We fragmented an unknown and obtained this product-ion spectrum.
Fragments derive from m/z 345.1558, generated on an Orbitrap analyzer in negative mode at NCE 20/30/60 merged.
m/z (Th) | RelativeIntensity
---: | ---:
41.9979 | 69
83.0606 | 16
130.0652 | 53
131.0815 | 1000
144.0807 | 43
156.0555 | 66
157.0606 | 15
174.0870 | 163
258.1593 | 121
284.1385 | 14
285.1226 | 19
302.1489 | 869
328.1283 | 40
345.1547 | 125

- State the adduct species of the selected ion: [M-H]-
- Which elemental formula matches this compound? C17H22N4O4
- Connectivity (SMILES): Cc1cccc2c1ccn2CC(=O)NC(CCCNC(N)=O)C(=O)O
